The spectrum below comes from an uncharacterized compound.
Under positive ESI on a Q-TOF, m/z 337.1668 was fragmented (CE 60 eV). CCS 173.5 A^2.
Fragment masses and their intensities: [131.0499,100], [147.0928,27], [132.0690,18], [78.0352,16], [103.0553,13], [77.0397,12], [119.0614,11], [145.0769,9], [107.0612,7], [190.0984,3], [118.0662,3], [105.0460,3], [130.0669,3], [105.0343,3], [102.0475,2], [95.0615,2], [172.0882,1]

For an [M+H]+ ion, the uncharged species has mass 337.1668 - 1.0073 = 336.1595 Da.
Of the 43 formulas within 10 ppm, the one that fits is C19H20N4O2 (+2.7 ppm, RDBE 12).
Product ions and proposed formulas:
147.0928 C9H11N2+, loss of C10H10N2O2
132.0690 C8H8N2+, loss of C11H13N2O2
131.0499 C9H7O+, loss of C10H14N4O
103.0553 C8H7+, loss of C11H14N4O2
78.0352 C5H4N+, loss of C14H17N3O2
Suggested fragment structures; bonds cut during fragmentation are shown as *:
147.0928 *C1CCN(c2ccccn2)C1
132.0690 *CCN(C*)c1ccccn1
131.0499 *Cc1cc2ccccc2o1
78.0352 *c1ccccn1
Formula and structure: C19H20N4O2; O=C(NCc1cc2ccccc2o1)NC1CCN(c2ccccn2)C1
Note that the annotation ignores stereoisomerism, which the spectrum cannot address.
